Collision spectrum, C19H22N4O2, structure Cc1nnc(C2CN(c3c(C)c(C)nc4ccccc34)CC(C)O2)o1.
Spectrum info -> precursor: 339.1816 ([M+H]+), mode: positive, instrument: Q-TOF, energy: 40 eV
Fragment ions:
143.073 = 0.02 <C10H9N+>
157.089 = 0.02 <C11H11N+>
158.097 = 0.14 <C11H12N+>
183.093 = 0.19 <C12H11N2+>
185.108 = 0.37 <C12H13N2+>
195.093 = 0.08 <C13H11N2+>
197.108 = 0.04 <C13H13N2+>
211.123 = 0.02 <C14H15N2+>
213.103 = 1.00 <C13H13N2O+>
225.139 = 0.03 <C15H17N2+>
227.155 = 0.04 <C15H19N2+>
240.116 = 0.02
255.150 = 0.70 <C16H19N2O+>
282.160 = 0.04
298.155 = 0.12
339.182 = 0.33 <C19H23N4O2+>
